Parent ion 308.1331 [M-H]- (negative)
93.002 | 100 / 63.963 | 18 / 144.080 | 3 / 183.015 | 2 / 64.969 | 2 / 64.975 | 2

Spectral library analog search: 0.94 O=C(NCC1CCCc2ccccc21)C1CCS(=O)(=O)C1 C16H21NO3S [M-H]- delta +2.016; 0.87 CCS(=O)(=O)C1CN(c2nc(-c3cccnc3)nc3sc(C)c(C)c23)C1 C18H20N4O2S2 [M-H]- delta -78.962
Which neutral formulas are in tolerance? C16H23NO3S (+1.7 ppm), C13H24FNO4S (-2.0 ppm), C11H24ClN5OS (+4.4 ppm), C9H20FN7O2S (+6.6 ppm); 26 CHNOPSFCl formulas within 10 ppm
Composition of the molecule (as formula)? C16H23NO3S
Interpreted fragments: 93.002 C2H5O2S-; 63.963 O2S-
Unsaturation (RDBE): 6
SMILES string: CCCS(=O)(=O)C(C)C(=O)NCC1(c2ccccc2)CC1
Instrument: Bruker timsTOF Pro 2
CE: 40 eV
Collision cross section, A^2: 175.3
